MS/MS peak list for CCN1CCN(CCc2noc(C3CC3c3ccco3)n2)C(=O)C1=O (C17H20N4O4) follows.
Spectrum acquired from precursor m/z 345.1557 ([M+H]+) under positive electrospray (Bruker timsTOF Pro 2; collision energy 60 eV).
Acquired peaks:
• 77.039,100
• 79.055,65
• 112.087,28
• 107.050,20
• 83.061,11
• 98.072,9
• 135.044,8
• 115.051,7
CCS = 181.6
